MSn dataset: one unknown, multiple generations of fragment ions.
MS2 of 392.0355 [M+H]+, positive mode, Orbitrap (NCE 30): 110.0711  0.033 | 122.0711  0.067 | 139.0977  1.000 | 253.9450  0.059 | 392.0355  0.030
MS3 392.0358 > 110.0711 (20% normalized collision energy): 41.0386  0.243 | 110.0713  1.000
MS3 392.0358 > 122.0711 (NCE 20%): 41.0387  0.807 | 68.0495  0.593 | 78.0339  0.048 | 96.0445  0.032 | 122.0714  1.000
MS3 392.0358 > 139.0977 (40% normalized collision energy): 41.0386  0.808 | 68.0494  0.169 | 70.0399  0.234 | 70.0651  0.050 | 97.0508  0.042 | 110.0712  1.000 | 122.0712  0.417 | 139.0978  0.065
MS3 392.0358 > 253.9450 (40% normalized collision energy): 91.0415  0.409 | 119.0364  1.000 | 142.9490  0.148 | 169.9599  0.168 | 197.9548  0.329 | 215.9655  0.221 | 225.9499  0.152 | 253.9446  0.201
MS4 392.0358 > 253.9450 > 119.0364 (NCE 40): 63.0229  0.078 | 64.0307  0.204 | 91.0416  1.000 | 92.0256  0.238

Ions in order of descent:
C15H15BrN5O3+ -(C10H7BrN2O3)-> C5H8N3+
C15H15BrN5O3+ -(C9H7BrN2O3)-> C6H8N3+
C15H15BrN5O3+ -(C9H4BrNO3)-> C6H11N4+
C15H15BrN5O3+ -(C6H10N4)-> C9H5BrNO3+ -(C2BrO2)-> C7H5NO+
- What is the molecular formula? C15H14BrN5O3
- Please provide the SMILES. O=C1COc2cc(Br)cc(C(=O)NCc3nncn3C3CC3)c2N1
